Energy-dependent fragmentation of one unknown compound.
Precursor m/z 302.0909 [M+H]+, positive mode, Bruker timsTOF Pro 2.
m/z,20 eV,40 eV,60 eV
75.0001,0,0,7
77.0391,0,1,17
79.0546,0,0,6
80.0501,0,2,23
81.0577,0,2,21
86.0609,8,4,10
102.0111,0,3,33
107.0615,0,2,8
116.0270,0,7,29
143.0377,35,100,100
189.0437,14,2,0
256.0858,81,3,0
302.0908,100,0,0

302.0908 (C12H17ClN3O4+) rules the low-energy spectrum, and 143.0377 (C6H8ClN2+) rules the high-energy one.
FRAGMENTS	256.0858 C11H15ClN3O2+; 143.0377 C6H8ClN2+; 81.0577 C5H7N+; 80.0501 C5H6N+
FORMULA	C12H16ClN3O4
SMILES	Cc1nn(CC(=O)N2CCOCC2C(=O)O)c(C)c1Cl
